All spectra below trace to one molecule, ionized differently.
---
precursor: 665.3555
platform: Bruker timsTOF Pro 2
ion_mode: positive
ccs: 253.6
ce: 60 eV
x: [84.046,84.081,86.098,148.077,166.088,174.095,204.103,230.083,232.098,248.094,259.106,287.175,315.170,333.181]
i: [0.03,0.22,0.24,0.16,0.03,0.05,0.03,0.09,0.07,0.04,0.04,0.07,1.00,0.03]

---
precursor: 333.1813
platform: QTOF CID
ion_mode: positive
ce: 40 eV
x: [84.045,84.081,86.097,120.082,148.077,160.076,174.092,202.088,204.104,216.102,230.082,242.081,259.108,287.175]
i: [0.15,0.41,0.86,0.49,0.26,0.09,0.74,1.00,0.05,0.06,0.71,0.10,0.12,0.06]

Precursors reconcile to 332.1741 from 665.3555 as [2M+H]+, 332.1740 from 333.1813 as [M+H]+.
{"formula": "C18H24N2O4", "fragments": "from the [2M+H]+ precursor, 315.170 C18H23N2O3+, 230.083 C13H12NO3+, 148.077 C9H10NO+, 86.098 C5H12N+, 84.081 C5H10N+", "smiles": "Cc1cc(C)c(C(=O)O)cc1NC(=O)C1CC(=O)N(CC(C)C)C1"}
